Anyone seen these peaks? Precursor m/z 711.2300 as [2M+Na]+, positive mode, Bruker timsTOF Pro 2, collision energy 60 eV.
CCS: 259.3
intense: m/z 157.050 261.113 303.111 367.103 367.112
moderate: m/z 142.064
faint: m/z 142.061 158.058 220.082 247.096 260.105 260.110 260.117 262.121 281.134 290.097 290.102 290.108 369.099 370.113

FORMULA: C18H20N2O3S
SMILES: CNC(=O)c1cccc(C(=O)NC(CS(C)=O)c2ccccc2)c1
NAME: N1-(2-methanesulfinyl-1-phenylethyl)-N3-methylbenzene-1,3-dicarboxamide
